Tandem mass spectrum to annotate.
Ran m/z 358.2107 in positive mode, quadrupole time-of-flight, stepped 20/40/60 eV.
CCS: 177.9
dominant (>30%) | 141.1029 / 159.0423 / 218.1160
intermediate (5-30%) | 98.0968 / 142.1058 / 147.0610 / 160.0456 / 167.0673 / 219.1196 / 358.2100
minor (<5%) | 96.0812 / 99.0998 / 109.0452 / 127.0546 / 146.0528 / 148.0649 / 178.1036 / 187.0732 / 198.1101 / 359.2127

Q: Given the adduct [M+H]+, what is the neutral mass? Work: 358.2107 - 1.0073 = 357.2034 Da.
How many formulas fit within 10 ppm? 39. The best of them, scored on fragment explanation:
C18H26F3N3O +1.8 ppm, 95%
C16H23N9O +2.4 ppm, 89%
C14H33FN3O2PS +5.3 ppm, 84%
C15H27N5O5 +6.2 ppm, 87%
C13H29F2N5O2S +6.8 ppm, 85%
m/z 109.0452 cannot arise from C16H23N9O, but from C18H26F3N3O it is readily C7H6F+.
C18H26F3N3O explains the most fragment signal, so it is taken as the formula (+1.8 ppm, 6 rings plus double bonds).
Main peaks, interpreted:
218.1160 C11H15F3N+, loss of C7H12N2O
187.0732 C10H10F3+, loss of C8H17N3O
159.0423 C8H6F3+, loss of C10H21N3O
141.1029 C7H13N2O+, loss of C11H14F3N
127.0546 C10H7+, loss of C8H20F3N3O
109.0452 C7H6F+, loss of C11H21F2N3O
98.0968 C6H12N+, loss of C12H15F3N2O
Substructures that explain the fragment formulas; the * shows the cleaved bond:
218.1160 *N(C)C(C)Cc1ccccc1C(F)(F)F
187.0732 *C(C)Cc1ccccc1C(F)(F)F
159.0423 *Cc1ccccc1C(F)(F)F
141.1029 *C(=O)NCC1CCNCC1
This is 3-methyl-1-[(piperidin-4-yl)methyl]-3-{1-[2-(trifluoromethyl)phenyl]propan-2-yl}urea (C18H26F3N3O): CN(C(=O)NCC1CCNCC1)C(C)Cc1ccccc1C(F)(F)F
